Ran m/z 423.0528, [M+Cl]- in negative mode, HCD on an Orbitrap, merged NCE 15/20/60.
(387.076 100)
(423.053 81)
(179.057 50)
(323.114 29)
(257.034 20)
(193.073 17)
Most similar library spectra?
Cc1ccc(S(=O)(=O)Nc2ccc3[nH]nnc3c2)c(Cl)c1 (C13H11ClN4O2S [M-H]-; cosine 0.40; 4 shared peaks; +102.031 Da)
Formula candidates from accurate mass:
C17H16N4O5S (-1.9 ppm), C22H16ClF3O (-2.0 ppm), C11H21ClF4N2O4S (-3.3 ppm); 95 CHNOPSFCl formulas within 5 ppm
Which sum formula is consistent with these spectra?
C17H16N4O5S
Major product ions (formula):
387.076 C17H15N4O5S-, 193.073 C8H9N4O2-, 179.057 C7H7N4O2-
SMILES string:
Cn1c(=O)c2c(nc(S(C)(=O)=O)n2C)n(CC#Cc2cccc(O)c2)c1=O
